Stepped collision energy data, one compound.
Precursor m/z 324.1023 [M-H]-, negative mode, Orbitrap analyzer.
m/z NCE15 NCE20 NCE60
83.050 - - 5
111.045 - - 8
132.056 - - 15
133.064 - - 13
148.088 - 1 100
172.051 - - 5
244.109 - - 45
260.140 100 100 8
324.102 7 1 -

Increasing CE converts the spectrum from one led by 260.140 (C14H18N3O2-) to one led by 148.088 (C8H10N3-).
1. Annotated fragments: 260.140 C14H18N3O2-, 244.109 C13H14N3O2-, 148.088 C8H10N3-
2. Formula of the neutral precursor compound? C14H19N3O4S
3. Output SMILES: CN1c2ccc(NC(=O)C3CCOCC3)cc2N(C)S1(=O)=O
